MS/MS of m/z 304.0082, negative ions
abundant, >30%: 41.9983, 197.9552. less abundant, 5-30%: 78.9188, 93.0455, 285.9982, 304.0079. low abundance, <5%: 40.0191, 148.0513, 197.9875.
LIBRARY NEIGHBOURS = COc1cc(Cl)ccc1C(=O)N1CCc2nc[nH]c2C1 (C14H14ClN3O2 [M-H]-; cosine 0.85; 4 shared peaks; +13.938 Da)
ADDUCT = [M-H]-
NEUTRAL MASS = 305.0164
FORMULA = C13H12BrN3O
PRECURSOR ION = C13H11BrN3O-
FRAGMENTS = 197.9552 C7H5BrNO-; 78.9188 Br-; 41.9983 CNO-
DIAGNOSTIC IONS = 78.9188 = bromide; 41.9983 = cyanate
GROUPS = amide; benzene ring; imidazole; aryl bromide
SMILES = O=C(c1ccc(Br)cc1)N1CCc2nc[nH]c2C1
INSTRUMENT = Orbitrap ID-X, MSn scans merged into one pseudo-MS2
COLLISION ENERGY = stepped or merged NCE 20/30/40/60
